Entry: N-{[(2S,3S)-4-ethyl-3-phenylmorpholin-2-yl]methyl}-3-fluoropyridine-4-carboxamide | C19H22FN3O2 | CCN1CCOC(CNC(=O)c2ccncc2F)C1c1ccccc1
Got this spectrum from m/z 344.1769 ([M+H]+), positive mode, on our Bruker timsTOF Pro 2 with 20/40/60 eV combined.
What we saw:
72.0811 349 C4H10N+
91.0545 127 C7H7+
96.0246 160 C5H3FN+
115.0547 64 C9H7+
117.0703 207 C9H9+
124.0197 610 C6H3FNO+
144.0813 43 C10H10N+
192.1387 96 C12H18NO+
204.1390 648
257.1086 36 C15H14FN2O+
299.1196 98 C17H16FN2O2+
344.1778 999 C19H23FN3O2+
CCS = 181.8
